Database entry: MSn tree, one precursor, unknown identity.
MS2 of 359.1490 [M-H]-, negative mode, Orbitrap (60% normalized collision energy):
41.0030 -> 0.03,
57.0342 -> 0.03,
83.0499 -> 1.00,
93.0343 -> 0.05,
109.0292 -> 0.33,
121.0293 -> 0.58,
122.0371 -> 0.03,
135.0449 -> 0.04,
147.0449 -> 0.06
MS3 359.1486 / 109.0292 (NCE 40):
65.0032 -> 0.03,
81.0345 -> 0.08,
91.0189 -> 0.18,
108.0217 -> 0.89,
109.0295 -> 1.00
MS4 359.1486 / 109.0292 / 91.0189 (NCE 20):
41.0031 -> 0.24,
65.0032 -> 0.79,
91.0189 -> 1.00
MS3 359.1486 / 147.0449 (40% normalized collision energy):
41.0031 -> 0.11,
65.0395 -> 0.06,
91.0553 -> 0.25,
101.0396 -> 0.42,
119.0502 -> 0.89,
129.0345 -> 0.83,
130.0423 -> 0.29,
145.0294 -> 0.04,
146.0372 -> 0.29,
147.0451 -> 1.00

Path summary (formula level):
C20H23O6-, minus C14H18O4 gives C6H5O2-, minus H2O gives C6H3O-
C20H23O6-, minus C11H16O4 gives C9H7O2-
Formula: C20H24O6
Class: Diarylheptanoids / Linear diarylheptanoids
Smiles: COC(CCC(=O)CCc1ccc(O)c(O)c1)Cc1ccc(O)c(O)c1
